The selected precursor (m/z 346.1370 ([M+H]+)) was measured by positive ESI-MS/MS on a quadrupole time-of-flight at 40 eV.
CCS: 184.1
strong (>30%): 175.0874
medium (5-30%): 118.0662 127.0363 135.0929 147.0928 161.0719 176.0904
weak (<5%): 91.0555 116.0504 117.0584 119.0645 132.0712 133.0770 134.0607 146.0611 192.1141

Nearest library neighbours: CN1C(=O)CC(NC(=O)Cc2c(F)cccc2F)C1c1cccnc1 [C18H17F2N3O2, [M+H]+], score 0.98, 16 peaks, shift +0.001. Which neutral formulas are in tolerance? C18H17F2N3O2 (+2.4 ppm), C8H24ClN9S2 (+3.7 ppm), C18H20FN3OS (-4.0 ppm), C14H23ClF3NO3 (-6.2 ppm); 65 CHNOPSFCl formulas within 10 ppm. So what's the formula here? C18H17F2N3O2. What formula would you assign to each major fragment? 127.0363 C7H5F2+. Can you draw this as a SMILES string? CN1C(=O)CC(NC(=O)Cc2ccc(F)cc2F)C1c1cccnc1.
